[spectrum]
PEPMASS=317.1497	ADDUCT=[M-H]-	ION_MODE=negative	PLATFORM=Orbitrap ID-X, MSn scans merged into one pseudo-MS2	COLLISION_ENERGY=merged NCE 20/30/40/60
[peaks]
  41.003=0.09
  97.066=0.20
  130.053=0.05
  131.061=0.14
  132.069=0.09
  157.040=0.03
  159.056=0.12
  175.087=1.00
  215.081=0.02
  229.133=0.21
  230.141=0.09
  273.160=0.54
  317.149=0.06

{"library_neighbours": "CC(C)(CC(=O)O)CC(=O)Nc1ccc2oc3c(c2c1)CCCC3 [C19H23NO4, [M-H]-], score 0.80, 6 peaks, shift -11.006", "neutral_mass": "318.1580", "candidate_formulas": "C14H26ClF3O2 (-1.2 ppm), C16H25F2O2P (+3.0 ppm), C17H22N2O4 (-3.1 ppm), C8H24FN6O4P (-3.4 ppm), C9H24ClFN6O3 (-4.0 ppm); 17 CHNOPSFCl formulas within 5 ppm", "formula": "C17H22N2O4", "fragments": "273.160 C16H21N2O2-, 229.133 C14H17N2O-, 175.087 C10H11N2O-, 131.061 C8H7N2-, 97.066 C6H9O-", "class": "Organoheterocyclic compounds > Indoles and derivatives", "smiles": "CC(=O)N1CCc2cc(NC(=O)CC(C)(C)CC(=O)O)ccc21"}
